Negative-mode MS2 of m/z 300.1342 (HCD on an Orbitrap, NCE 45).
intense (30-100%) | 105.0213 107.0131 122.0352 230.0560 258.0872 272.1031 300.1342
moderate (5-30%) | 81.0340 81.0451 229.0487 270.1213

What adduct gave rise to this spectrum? [M-H]-
Anyone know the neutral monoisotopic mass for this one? 301.1426
Which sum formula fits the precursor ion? C16H18N3O3-
What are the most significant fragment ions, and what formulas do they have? 272.1031 C14H14N3O3-; 258.0872 C13H12N3O3-; 230.0560 C11H8N3O3-; 107.0131 C6H3O2-; 105.0213 C6H3NO-
Identify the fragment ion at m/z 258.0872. C13H12N3O3-
Loss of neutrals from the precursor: C2H4 (ethylene) to 272.1031; C3H6 (propene) to 258.0872
Empirical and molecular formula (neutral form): C16H19N3O3
Ring/double-bond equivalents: 9
Contained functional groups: amide, benzene ring, pyrazole
Which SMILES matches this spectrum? n1c(C)cc(NC(=O)c2ccc3c(c2)OCCO3)n1C(C)C
